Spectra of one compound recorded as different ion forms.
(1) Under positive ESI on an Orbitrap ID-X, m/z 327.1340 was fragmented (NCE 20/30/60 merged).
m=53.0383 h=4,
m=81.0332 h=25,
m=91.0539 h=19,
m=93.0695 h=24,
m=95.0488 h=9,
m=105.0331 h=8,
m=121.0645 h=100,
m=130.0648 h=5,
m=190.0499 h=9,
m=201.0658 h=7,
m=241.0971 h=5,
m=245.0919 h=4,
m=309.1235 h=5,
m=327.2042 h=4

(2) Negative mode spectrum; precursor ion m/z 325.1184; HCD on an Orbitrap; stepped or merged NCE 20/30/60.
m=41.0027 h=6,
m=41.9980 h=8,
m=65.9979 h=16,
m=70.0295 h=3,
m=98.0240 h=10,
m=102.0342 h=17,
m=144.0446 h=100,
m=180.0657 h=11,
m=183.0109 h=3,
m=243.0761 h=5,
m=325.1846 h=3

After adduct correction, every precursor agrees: 326.1267 from 327.1340 as [M+H]+; 326.1257 from 325.1184 as [M-H]-.
Formula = C18H18N2O4
Fragments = from the [M+H]+ precursor, 121.0645 C8H9O+, 95.0488 C6H7O+, 93.0695 C7H9+, 91.0539 C7H7+, 81.0332 C5H5O+
Smiles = CC(O)(CNC(=O)c1cc(-c2ccccc2)on1)Cc1ccco1
